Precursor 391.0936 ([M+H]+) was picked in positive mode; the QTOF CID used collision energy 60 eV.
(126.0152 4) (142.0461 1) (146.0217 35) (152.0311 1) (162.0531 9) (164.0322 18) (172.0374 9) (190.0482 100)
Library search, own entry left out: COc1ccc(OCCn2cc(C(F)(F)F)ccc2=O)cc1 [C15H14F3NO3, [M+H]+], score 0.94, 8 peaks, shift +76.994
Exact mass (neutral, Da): 390.0861
Candidate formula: C16H17F3N2O4S
What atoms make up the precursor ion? C16H18F3N2O4S+
Peak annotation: 190.0482 C8H7F3NO+, 172.0374 C8H5F3N+, 164.0322 C6H5F3NO+, 162.0531 C7H7F3N+, 146.0217 C6H3F3N+
Inferred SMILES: CN(C)S(=O)(=O)c1ccc(OCCn2cc(C(F)(F)F)ccc2=O)cc1
